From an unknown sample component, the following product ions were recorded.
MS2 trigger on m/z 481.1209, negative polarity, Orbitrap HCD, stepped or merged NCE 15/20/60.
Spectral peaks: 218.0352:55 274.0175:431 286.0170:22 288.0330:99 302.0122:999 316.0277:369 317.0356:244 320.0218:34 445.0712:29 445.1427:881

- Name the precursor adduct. [M+Cl]-
- Annotate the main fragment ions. 445.1427 C22H23ClFN4O3-; 288.0330 C17H7ClN3-; 274.0175 C16H5ClN3-
- Best-fit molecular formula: C22H24ClFN4O3
- Chemical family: Benzodiazines
- What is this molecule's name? Gefitinib
- Report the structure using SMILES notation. C1COCCN1CCCOc1cc2c(Nc3ccc(F)c(Cl)c3)ncnc2cc1OC
